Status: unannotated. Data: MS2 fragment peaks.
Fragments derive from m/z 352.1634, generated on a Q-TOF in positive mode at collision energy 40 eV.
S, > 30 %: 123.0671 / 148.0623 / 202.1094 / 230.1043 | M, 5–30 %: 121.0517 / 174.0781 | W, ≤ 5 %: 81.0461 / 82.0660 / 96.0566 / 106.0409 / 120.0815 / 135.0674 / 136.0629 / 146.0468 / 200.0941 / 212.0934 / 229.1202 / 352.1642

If [M+H]+ is correct, the neutral compound is 352.1634 - 1.0073 = 351.1561 Da.
Of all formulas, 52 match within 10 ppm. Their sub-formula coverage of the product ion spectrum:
C13H26N3O6P +0.6 ppm, 100%
C18H20F3N3O +0.8 ppm, 100%
C16H17N9O +1.5 ppm, 100%
C20H21N3O3 -6.2 ppm, 100%
Same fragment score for C16H17N9O and C20H21N3O3; reported formula C16H17N9O (error +1.5 ppm, RDBE 13).
How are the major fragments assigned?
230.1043 C11H12N5O+, loss of C5H6N4
202.1094 C10H12N5+, loss of C6H6N4O
174.0781 C8H8N5+, loss of C8H10N4O
148.0623 C6H6N5+, loss of C10H12N4O
123.0671 C5H7N4+, loss of C11H11N5O
Cleavage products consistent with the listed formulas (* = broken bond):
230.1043 *N1CCC(c2nc(-c3ccn(C)n3)no2)CC1
202.1094 *C1CCN(c2ccc3nncn3n2)CC1
The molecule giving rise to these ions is c1cn(C)nc1-c1noc(C2CCN(c3ccc4nncn4n3)CC2)n1 (C16H17N9O).
